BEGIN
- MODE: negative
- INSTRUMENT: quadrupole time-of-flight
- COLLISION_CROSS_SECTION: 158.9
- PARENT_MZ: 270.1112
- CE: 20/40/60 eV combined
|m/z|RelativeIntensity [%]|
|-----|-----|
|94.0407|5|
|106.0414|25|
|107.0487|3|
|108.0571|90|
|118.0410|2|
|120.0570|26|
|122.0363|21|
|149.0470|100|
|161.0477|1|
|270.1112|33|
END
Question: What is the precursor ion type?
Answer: [M-H]-
Question: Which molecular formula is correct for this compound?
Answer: C12H13N7O
Question: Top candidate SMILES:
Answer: Cc1noc2ncnc(N3CCCC3c3ncn[nH]3)c12
